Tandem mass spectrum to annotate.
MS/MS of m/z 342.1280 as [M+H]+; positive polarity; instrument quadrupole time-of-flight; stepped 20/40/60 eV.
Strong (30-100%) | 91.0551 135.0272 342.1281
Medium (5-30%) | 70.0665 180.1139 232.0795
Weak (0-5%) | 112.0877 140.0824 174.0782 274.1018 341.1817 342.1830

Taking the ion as [M+H]+, the neutral mass is 342.1280 - 1.0073 = 341.1207 Da.
Of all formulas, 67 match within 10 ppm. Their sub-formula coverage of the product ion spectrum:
C11H19N9S2 +0.7 ppm, 98%
C16H13F2N7 +2.0 ppm, 98%
C18H19N3O2S +2.7 ppm, 98%
C10H15N9O5 +3.3 ppm, 98%
Coverage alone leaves C18H19N3O2S and C11H19N9S2 tied. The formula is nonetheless C18H19N3O2S (+2.7 ppm, RDBE 11).
Sub-formulas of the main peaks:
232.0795 C13H14NOS+, loss of C5H6N2O
180.1139 C9H14N3O+, loss of C9H6OS
135.0272 C8H7S+, loss of C10H13N3O2
112.0877 C5H10N3+, loss of C13H10O2S
91.0551 C7H7+, loss of C11H13N3O2S; benzyl/tropylium
70.0665 C4H8N+, loss of C14H12N2O2S; pyrrolinium (proline/pyrrolidine immonium)
Product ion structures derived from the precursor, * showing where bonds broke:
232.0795 *C1CCCN1C(=O)C1Cc2ccccc2S1
180.1139 *N1CCCC1c1noc(C2CC2)n1
135.0272 *C1Cc2ccccc2S1
91.0551 *Cc1ccccc1*
The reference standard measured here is 5-cyclopropyl-3-[1-(2,3-dihydro-1-benzothiophene-2-carbonyl)pyrrolidin-2-yl]-1,2,4-oxadiazole, C18H19N3O2S, O=C(C1Cc2ccccc2S1)N1CCCC1c1noc(C2CC2)n1.
The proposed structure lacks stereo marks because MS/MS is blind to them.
